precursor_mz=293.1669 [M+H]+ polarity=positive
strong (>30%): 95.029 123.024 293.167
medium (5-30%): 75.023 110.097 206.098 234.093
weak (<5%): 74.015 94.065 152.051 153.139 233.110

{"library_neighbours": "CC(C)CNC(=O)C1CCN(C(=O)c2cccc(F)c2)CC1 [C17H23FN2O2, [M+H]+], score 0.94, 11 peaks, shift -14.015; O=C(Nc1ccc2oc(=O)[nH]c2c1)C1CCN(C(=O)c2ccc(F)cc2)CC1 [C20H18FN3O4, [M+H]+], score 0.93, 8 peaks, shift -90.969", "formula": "C16H21FN2O2", "fragments": "234.093 C13H13FNO2+; 206.098 C12H13FNO+; 123.024 C7H4FO+; 110.097 C7H12N+; 95.029 C6H4F+; 75.023 C6H3+; 74.015 C6H2+", "smiles": "C(=O)(NCCC)C1CCN(C(=O)c2cccc(F)c2)CC1", "instrument": "Bruker timsTOF Pro 2", "collision_energy": "stepped 20/40/60 eV", "ccs": "169.7"}
